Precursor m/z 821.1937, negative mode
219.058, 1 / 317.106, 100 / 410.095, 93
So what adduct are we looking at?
[2M-H]-
What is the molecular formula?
C16H18FN5O5S
Which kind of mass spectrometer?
Bruker timsTOF Pro 2
Energy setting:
20/40/60 eV combined
CCS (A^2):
269.4
